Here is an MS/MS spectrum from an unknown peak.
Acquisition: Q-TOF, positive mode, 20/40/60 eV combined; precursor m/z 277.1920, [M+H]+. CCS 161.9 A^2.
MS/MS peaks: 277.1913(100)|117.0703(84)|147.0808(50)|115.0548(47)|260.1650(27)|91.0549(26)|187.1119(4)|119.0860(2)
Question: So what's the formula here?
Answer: C16H24N2O2
Question: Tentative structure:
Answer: CC(N)C1CN(Cc2cccc3c2CCOC3)CCO1
